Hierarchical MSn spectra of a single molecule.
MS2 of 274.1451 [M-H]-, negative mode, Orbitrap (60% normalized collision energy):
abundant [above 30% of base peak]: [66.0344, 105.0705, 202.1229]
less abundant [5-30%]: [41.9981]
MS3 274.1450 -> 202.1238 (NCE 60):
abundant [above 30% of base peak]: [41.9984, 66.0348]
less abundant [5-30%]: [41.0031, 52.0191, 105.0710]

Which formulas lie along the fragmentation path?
C16H20NO3- -(C3H4O2)-> C13H16NO-
FORMULA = C16H21NO3
SMILES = Cc1ccc(C(=O)N(CCC(=O)O)CC2CC2)cc1C
